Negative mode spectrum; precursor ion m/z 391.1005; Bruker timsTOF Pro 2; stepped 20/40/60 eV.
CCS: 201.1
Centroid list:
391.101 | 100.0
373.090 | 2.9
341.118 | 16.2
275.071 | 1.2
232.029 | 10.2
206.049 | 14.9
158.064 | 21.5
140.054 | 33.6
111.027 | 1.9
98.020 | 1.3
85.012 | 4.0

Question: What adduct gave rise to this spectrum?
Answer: [M-H]-
Question: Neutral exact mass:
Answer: 392.1074
Question: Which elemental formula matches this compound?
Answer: C18H21ClN4O2S
Question: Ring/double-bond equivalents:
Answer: 10
Question: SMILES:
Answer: Cc1cc(NC(=O)N2CCC3CCC(C2)S3=O)nn1-c1cccc(Cl)c1
